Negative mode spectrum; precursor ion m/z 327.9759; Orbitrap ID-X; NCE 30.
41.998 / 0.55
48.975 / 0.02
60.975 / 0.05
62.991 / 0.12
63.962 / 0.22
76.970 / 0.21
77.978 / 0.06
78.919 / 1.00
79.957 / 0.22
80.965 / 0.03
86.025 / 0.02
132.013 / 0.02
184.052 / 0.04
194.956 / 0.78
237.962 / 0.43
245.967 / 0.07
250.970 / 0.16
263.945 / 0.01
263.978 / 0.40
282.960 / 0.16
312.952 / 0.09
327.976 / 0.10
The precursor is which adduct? [M-H]-
Composition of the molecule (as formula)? C11H12BrN3O2S
Can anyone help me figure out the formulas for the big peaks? 312.952 C10H8BrN3O2S-; 263.978 C10H7BrN3O-; 245.967 C10H5BrN3-; 237.962 C8H5BrN3O-; 194.956 C7H4BrN2-; 78.919 Br-; 62.991 CH3OS-; 41.998 CNO-
Which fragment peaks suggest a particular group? 78.919 = bromide, 41.998 = cyanate
Translate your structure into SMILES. C[S+]([O-])CCNC(=O)c1ccc2c(Br)cnn2c1
